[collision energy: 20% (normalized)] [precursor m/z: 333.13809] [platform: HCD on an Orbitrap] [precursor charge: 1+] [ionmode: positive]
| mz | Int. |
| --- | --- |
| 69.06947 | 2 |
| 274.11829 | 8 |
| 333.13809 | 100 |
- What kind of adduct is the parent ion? [M+Na]+
- Anyone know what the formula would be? C16H20F2N2O2
- Calculate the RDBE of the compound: 7
- What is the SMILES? CC(=O)NC(CC(=O)NC1CCCC1)c1c(F)cccc1F
- So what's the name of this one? N-cyclopentyl-3-(2,6-difluorophenyl)-3-acetamidopropanamide
